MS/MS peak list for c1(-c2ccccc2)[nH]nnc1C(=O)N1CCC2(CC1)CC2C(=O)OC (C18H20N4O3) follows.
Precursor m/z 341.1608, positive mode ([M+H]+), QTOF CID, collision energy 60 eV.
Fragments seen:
big peaks (> 30 %):
77.039,91.054,103.054
mid-size peaks (5–30 %):
80.050,89.039,104.049,116.049,117.057,118.066,172.050,180.081,206.096
CCS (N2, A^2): 176.1
